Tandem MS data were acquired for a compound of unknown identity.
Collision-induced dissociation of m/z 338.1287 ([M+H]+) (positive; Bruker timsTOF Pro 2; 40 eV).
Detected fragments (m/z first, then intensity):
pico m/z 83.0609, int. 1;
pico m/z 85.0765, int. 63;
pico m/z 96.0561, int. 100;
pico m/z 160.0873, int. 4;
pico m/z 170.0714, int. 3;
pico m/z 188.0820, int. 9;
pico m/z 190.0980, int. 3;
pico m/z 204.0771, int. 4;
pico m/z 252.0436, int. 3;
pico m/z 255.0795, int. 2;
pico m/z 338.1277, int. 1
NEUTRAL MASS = 337.1209
PRECURSOR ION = C14H20N5O3S+
FRAGMENTS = 188.0820 C10H10N3O+, 96.0561 C4H6N3+, 85.0765 C4H9N2+
FORMULA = C14H19N5O3S
RDBE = 8
GROUPS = secondary amine; sulfonamide; benzene ring; piperazine
SMILES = Cn1ncnc1COc1ccc(S(=O)(=O)N2CCNCC2)cc1
